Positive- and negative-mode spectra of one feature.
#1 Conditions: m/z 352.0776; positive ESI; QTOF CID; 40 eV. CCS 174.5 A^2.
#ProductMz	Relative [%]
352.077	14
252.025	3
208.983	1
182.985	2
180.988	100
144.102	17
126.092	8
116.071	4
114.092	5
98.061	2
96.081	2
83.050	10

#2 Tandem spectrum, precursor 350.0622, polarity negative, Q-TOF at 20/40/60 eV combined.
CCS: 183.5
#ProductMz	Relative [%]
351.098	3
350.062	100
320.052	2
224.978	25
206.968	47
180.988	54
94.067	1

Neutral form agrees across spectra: 351.0703 from 352.0776 as [M+H]+, 351.0695 from 350.0622 as [M-H]-.
formula: C17H18ClNO3S
fragments: from the [M+H]+ precursor, 180.988 C9H6ClS+; 144.102 C7H14NO2+; 126.092 C7H12NO+; 114.092 C6H12NO+; 83.050 C5H7O+
smiles: O=C(Cc1csc2ccc(Cl)cc12)N1CCOCC12CCOC2
name: 2-(5-chloro-1-benzothiophen-3-yl)-1-{2,9-dioxa-6-azaspiro[4.5]decan-6-yl}ethan-1-one
